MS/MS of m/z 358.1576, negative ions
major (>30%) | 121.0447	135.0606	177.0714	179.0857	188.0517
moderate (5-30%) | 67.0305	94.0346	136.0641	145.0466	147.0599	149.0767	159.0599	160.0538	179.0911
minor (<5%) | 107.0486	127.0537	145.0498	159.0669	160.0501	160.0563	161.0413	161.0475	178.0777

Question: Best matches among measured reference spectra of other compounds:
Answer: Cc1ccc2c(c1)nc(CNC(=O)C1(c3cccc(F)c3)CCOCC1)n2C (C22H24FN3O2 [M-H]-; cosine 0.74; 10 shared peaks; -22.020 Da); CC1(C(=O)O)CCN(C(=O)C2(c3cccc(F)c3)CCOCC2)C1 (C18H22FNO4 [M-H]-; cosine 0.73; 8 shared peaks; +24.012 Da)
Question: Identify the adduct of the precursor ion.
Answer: [M-H]-
Question: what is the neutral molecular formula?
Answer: C19H22FN3O3
Question: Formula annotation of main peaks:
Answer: 188.0517 C11H7FNO-; 135.0606 C9H8F-; 121.0447 C8H6F-
Question: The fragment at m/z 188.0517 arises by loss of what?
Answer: C8H14N2O2
Question: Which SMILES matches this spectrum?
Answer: O=C(NC1CC(O)C1n1cccn1)C1(c2cccc(F)c2)CCOCC1
Question: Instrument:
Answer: Bruker timsTOF Pro 2
Question: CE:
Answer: 60 eV
Question: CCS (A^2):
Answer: 178.6
